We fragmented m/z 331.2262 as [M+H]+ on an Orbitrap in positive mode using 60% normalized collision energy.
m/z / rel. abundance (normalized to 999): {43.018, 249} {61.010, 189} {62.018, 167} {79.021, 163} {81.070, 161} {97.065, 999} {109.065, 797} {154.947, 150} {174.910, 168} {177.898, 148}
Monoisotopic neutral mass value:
330.2195
Calculated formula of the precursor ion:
C21H31O3+
Can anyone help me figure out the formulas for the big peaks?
109.065 C7H9O+, 97.065 C6H9O+, 81.070 C6H9+, 43.018 C2H3O+
Peak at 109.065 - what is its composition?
C7H9O+
For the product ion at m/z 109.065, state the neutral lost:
C14H22O2
Give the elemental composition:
C21H30O3
What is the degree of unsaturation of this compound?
7
Class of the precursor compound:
Lipids and lipid-like molecules > Steroids and steroid derivatives > Pregnane steroids
Classify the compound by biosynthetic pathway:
Terpenoids > Steroids > Pregnane steroids
Which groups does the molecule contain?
ketone; alcohol; steroid-type tetracycle
Best-matching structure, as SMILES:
CC(=O)C1(O)CCC2C3CCC4=CC(=O)CCC4(C)C3CCC21C
Name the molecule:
hydroxyprogesterone
